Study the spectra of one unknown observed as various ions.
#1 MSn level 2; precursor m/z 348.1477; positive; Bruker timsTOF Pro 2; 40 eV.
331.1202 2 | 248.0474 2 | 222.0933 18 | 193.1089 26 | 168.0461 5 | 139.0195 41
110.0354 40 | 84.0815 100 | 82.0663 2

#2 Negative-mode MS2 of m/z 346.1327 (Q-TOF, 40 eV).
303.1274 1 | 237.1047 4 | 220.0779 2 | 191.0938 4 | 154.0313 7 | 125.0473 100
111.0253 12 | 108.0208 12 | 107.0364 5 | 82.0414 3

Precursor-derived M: 347.1404 from 348.1477 as [M+H]+; 347.1400 from 346.1327 as [M-H]-.
FORMULA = C16H18FN5O3
FRAGMENTS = from the [M-H]- precursor, 154.0313 C7H5FNO2-; 125.0473 C4H5N4O-; 111.0253 C6H4FO-; 108.0208 C4H2N3O-; 107.0364 C4H3N4-
SMILES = NC(=O)c1ncn(C2CCN(C(=O)c3c(O)cccc3F)CC2)c1N
